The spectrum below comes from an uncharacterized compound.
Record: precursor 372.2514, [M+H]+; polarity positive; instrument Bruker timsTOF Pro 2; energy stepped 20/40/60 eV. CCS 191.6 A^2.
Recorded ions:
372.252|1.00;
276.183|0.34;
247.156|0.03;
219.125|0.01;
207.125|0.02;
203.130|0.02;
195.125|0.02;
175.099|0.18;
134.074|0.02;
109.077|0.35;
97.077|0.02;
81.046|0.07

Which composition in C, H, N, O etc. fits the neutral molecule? C19H29N7O. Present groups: amide, secondary amine, aniline nitrogen, pyrrolidine, imidazole, pyrimidine. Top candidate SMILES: CCn1ccnc1CNC1CCN(c2nc(C(=O)N(C)C)nc(C)c2C)C1.
